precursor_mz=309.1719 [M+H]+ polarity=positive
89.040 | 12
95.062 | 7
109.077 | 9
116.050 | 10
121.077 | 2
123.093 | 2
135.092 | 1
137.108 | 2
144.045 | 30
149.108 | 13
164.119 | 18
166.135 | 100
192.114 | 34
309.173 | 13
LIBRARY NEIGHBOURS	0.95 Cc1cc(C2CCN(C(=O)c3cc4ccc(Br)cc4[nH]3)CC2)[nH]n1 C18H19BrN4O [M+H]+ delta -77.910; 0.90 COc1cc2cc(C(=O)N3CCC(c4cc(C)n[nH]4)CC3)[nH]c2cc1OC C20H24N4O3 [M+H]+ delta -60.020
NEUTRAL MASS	308.1637
FORMULA	C18H20N4O
PRECURSOR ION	C18H21N4O+
FRAGMENTS	192.114 C10H14N3O+; 166.135 C9H16N3+; 164.119 C9H14N3+; 149.108 C9H13N2+; 144.045 C9H6NO+; 116.050 C8H6N+; 109.077 C6H9N2+; 95.062 C5H7N2+
SMILES	Cc1cc(C2CCN(C(=O)c3cc4ccccc4[nH]3)CC2)[nH]n1
INSTRUMENT	Bruker timsTOF Pro 2
COLLISION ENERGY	20/40/60 eV combined
CCS	177.0
